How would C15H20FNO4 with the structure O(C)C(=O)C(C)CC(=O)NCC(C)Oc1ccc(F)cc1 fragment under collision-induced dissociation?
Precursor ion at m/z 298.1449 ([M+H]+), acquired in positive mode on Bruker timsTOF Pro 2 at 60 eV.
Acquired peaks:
BEGIN PEAKS
69.0339  94
70.0649  11
74.0155  18
75.0230  23
77.0386  18
79.0550  14
81.0715  9
83.0297  30
84.0449  51
84.0815  27
95.0296  100
96.0383  10
96.0443  13
97.0453  44
97.0539  10
100.0767  14
105.0697  10
111.0242  21
113.0401  9
125.0402  45
END PEAKS
